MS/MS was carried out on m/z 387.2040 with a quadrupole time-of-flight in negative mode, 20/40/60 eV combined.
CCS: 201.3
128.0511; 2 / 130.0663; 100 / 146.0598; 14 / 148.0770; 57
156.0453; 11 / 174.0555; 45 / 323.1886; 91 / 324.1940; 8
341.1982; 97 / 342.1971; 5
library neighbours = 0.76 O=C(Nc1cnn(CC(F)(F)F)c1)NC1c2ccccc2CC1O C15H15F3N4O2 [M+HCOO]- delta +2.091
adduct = [M+HCOO]-
candidate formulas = C19H26N4O2 (+0.6 ppm), C18H30O6 (+4.6 ppm), C17H25F3N4 (+7.8 ppm); 33 CHNOPSFCl formulas within 10 ppm
formula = C19H26N4O2
fragments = 341.1982 C19H25N4O2-, 323.1886 C19H23N4O-, 174.0555 C10H8NO2-, 148.0770 C9H10NO-, 130.0663 C9H8N-
smiles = CCc1c(NC(=O)NC2c3ccccc3CC2O)cnn1CC(C)C
